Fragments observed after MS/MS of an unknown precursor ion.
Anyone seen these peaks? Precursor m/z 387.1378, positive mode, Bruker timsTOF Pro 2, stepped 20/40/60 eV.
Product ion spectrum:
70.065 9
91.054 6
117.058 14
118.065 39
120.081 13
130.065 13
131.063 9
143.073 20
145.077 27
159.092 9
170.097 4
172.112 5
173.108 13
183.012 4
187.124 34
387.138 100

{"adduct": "[M+H]+", "formula": "C20H22N2O4S", "name": "9-(2,3-dihydro-1,4-benzodioxine-6-sulfonyl)-3,9-diazatricyclo[8.4.0.0,3,7]tetradeca-1(14),10,12-triene", "smiles": "S(=O)(=O)(c1ccc2c(c1)OCCO2)N1CC2CCCN2Cc2ccccc21"}
